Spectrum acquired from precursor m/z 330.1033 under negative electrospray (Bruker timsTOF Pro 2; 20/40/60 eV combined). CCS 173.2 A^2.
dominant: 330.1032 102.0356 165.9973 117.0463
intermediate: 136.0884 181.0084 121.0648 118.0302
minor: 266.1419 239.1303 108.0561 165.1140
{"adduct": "[M-H]-", "formula": "C15H17N5O2S", "fragments": "181.0084 C7H5N2O2S-; 165.9973 C7H4NO2S-; 136.0884 C7H10N3-; 117.0463 C7H5N2-; 102.0356 C7H4N-", "smiles": "C1(c2n[nH]c(C)n2)CCN(S(=O)(=O)c2ccccc2C#N)CC1"}
